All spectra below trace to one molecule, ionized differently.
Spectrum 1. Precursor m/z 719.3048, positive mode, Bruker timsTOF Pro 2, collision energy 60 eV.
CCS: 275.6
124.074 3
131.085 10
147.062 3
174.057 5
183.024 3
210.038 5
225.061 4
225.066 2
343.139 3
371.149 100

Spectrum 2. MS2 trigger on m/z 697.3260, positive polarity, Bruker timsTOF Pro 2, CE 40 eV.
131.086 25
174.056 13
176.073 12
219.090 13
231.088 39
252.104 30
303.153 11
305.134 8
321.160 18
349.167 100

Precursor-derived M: 348.1578 from 719.3048 as [2M+Na]+, 348.1594 from 697.3260 as [2M+H]+.
Formula	C20H20N4O2
Fragments	from the [2M+H]+ precursor, 349.167 C20H21N4O2+, 231.088 C11H11N4O2+, 131.086 C10H11+
Smiles	COc1cccc(-n2cc(C(=O)N3CCC3Cc3ccccc3)nn2)c1
Name	4-(2-benzylazetidine-1-carbonyl)-1-(3-methoxyphenyl)-1H-1,2,3-triazole
